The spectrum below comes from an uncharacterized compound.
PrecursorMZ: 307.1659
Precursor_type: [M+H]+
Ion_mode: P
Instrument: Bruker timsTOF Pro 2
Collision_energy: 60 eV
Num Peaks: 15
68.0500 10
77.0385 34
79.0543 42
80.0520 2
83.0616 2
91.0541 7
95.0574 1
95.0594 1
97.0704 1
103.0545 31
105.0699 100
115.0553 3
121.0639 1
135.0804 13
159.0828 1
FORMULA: C16H22N2O4
GROUPS: amide; methoxy; benzene ring; pyrrolidine
SMILES: COC1CC(C(N)=O)N(C(=O)COc2cc(C)ccc2C)C1
